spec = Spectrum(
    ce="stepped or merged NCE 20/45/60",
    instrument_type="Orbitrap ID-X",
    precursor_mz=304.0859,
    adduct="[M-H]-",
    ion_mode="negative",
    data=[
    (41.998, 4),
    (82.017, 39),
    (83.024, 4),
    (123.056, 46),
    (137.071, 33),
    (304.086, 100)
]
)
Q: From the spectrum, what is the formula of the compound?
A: C15H16ClN3O2
Q: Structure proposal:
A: Cc1c(C)ncn(CC(=O)Nc2ccc(C)c(Cl)c2)c1=O
